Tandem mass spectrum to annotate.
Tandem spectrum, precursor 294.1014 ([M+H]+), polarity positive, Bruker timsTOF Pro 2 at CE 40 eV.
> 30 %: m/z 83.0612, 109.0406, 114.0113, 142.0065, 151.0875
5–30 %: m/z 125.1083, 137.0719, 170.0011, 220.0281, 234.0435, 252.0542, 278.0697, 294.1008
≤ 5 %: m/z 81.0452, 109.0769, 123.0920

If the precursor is [M+H]+, then M = 294.1014 - 1.0073 = 293.0941 Da.
Mass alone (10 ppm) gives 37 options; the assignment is C14H16ClN3O2, error +3.5 ppm, RDBE 8.
Interpreting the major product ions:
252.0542 C11H11ClN3O2+, loss of propene (C3H6)
151.0875 C8H11N2O+, loss of C6H6ClNO
142.0065 C6H5ClNO+, loss of C8H12N2O
114.0113 C5H5ClN+, loss of C9H12N2O2
83.0612 C4H7N2+, loss of C10H10ClNO2
Each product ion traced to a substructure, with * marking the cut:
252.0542 *c1cc(C(=O)Nc2ccc(Cl)cc2O)n(C)n1
151.0875 *C(=O)c1cc(C(C)C)nn1C
142.0065 *Nc1ccc(Cl)cc1O
83.0612 *c1cc(*)n(C)n1
The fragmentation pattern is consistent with CC(C)c1cc(C(=O)Nc2ccc(Cl)cc2O)n(C)n1, formula C14H16ClN3O2.
